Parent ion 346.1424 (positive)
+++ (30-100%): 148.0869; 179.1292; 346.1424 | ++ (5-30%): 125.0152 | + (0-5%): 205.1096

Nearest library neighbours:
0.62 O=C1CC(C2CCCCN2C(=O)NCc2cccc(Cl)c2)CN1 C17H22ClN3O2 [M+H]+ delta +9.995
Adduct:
[M+H]+
Formulas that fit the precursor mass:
C16H20N5O2P (-1.0 ppm), C17H20ClN5O (-1.5 ppm), C13H26F2NO3PS (+3.5 ppm), C10H16F5N7O (+4.3 ppm); 32 CHNOPSFCl formulas within 5 ppm
Best-fit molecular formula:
C17H20ClN5O
Label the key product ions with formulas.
179.1292 C9H15N4+, 148.0869 C8H10N3+, 125.0152 C7H6Cl+
Structure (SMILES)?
Cc1ccc(N2CC(N(C)C(=O)NCc3ccc(Cl)cc3)C2)nn1
Instrument:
Orbitrap ID-X
Energy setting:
NCE 20
